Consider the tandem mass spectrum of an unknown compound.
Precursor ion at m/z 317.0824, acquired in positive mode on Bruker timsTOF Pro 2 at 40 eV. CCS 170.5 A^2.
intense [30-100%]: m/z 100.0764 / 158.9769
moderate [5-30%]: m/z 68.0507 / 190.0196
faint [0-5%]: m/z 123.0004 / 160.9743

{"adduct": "[M+H]+", "precursor_ion": "C14H19Cl2N2O2+", "fragments": "190.0196 C8H10Cl2N+; 158.9769 C7H5Cl2+; 100.0764 C5H10NO+; 68.0507 C4H6N+", "formula": "C14H18Cl2N2O2", "groups": "amide, methoxy, secondary amine, benzene ring, pyrrolidine, aryl chloride", "smiles": "COC1CNC(C(=O)N(C)Cc2cccc(Cl)c2Cl)C1"}
